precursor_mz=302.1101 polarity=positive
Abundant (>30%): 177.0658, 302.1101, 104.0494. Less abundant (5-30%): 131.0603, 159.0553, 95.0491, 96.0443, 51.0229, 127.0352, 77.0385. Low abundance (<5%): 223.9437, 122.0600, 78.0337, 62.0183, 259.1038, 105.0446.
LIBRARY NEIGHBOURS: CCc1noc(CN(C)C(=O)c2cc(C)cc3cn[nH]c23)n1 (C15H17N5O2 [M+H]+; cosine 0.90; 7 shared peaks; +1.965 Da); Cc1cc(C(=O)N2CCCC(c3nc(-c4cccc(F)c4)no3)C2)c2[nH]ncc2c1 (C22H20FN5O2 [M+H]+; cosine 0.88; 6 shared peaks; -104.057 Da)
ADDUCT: [M+H]+
FORMULA: C16H13F2N3O
FRAGMENTS: 159.0553 C9H7N2O+, 131.0603 C8H7N2+, 127.0352 C7H5F2+, 104.0494 C7H6N+, 77.0385 C6H5+
SMILES: c1ccn2cc(C(=O)NCc3cc(F)cc(F)c3)nc2c1C
NAME: N-[(3,5-DIFLUOROPHENYL)METHYL]-8-METHYLIMIDAZO[1,2-A]PYRIDINE-2-CARBOXAMIDE
INSTRUMENT: Orbitrap ID-X, MSn scans merged into one pseudo-MS2
COLLISION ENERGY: stepped or merged NCE 20/30/40/60
